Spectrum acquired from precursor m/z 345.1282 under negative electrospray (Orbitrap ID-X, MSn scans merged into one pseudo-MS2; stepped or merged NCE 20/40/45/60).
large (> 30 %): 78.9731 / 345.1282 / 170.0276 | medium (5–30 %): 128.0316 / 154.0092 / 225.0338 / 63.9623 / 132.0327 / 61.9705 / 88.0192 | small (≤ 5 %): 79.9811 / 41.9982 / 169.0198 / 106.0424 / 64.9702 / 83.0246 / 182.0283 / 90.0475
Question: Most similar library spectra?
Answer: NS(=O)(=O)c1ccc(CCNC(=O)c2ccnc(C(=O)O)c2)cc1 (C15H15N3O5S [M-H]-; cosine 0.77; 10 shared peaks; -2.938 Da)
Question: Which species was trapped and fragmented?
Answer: [M-H]-
Question: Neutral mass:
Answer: 346.1351
Question: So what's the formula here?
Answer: C18H22N2O3S
Question: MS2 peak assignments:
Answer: 170.0276 C7H8NO2S-; 154.0092 C7H6O2S-; 78.9731 HNO2S-
Question: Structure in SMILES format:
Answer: CCC(C(=O)NCCc1ccc(S(N)(=O)=O)cc1)c1ccccc1
Question: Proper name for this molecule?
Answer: 2-phenyl-N-[2-(4-sulfamoylphenyl)ethyl]butanamide
